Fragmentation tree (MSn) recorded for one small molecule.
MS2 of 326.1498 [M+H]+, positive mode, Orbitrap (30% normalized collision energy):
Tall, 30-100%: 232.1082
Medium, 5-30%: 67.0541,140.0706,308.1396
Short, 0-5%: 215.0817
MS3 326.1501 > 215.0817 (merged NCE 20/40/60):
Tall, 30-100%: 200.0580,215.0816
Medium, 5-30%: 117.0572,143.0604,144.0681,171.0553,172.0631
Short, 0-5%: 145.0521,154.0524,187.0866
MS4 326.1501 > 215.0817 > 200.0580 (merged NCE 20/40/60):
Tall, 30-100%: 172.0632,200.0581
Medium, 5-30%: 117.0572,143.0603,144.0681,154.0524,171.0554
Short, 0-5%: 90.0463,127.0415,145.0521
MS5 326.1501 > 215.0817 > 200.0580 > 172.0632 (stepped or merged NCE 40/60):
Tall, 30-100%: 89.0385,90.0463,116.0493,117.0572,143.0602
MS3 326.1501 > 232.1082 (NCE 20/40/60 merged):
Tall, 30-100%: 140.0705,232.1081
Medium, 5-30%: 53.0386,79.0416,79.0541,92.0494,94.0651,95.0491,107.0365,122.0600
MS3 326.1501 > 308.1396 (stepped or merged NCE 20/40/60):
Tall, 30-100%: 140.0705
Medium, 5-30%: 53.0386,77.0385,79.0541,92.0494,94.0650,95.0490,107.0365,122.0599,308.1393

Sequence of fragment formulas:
C18H20N3O3+ -(C6H9NO)-> C12H11N2O2+ -(CH3)-> C11H8N2O2+ -(CO)-> C10H8N2O+
C18H20N3O3+ -(C6H6O)-> C12H14N3O2+
C18H20N3O3+ -(H2O)-> C18H18N3O2+
FORMULA: C18H19N3O3
SMILES: C1C=CCC1C(=O)Nc1cccn(Cc2cccc(OC)n2)c1=O
